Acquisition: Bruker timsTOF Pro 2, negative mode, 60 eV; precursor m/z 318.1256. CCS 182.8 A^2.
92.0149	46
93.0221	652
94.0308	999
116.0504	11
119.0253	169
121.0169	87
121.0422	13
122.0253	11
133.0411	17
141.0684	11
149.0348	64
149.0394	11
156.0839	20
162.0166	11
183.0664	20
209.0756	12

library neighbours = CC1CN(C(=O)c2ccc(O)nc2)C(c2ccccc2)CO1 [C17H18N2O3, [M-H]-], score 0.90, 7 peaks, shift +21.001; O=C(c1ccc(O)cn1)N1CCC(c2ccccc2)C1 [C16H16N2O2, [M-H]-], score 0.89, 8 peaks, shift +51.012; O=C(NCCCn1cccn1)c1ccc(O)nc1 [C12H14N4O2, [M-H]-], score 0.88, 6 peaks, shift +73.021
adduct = [M-H]-
neutral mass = 319.1321
candidate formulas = C13H23Cl2N5 (-0.5 ppm), C19H17N3O2 (+2.5 ppm), C16H21ClF3N (+4.4 ppm), C14H23FNO4P (-6.3 ppm), C10H20F3N3O5 (-8.2 ppm); 42 CHNOPSFCl formulas within 10 ppm
formula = C19H17N3O2
smiles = O=C(c1ccc(O)nc1)N1CCn2cccc2C1c1ccccc1
